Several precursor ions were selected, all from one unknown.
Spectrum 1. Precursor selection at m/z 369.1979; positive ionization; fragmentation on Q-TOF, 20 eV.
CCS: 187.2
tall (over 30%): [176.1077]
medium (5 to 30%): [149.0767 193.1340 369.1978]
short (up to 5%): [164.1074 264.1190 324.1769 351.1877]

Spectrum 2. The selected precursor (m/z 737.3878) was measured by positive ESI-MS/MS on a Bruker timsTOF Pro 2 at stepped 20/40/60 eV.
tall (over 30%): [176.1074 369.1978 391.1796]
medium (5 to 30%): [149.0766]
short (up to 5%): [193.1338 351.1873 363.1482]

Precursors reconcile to 368.1906 from 369.1979 as [M+H]+, 368.1903 from 737.3878 as [2M+H]+.
What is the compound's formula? C22H25FN2O2. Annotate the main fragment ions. from the [M+H]+ precursor, 193.1340 C11H17N2O+; 149.0767 C10H10F+. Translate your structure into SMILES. CC(C)C(=O)Nc1cccc(CNC(=O)C2(c3cccc(F)c3)CCC2)c1. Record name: 1-(3-fluorophenyl)-N-{[3-(2-methylpropanamido)phenyl]methyl}cyclobutane-1-carboxamide.
